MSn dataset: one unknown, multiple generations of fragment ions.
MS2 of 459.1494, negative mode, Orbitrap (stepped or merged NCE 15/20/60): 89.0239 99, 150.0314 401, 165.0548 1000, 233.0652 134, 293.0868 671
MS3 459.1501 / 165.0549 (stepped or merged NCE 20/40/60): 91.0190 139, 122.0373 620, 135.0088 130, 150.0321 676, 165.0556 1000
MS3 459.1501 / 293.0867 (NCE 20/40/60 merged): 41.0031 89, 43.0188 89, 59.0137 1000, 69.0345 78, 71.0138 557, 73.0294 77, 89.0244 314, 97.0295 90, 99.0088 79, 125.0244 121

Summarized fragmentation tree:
C20H27O12-, minus C11H18O9 gives C9H9O3-
C20H27O12-, minus C9H10O3 gives C11H17O9-
By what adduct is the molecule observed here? [M-H]-
Best-fit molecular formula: C20H28O12
Structure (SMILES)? COc1ccc(C(C)=O)c(OC2OC(COC3OCC(O)(CO)C3O)C(O)C(O)C2O)c1
Any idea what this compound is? Apiopaeonoside
